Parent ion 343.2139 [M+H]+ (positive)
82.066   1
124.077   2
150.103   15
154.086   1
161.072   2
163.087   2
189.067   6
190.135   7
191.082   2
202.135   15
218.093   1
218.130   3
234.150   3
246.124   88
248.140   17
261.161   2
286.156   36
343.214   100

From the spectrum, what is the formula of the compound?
C19H26N4O2
Structural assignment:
CC1=CCN(C(=O)C2CCC(=O)N(C3CC3)C2c2nccn2C)CC1
Which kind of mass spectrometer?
Bruker timsTOF Pro 2
Collision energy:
20 eV
CCS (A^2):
183.0
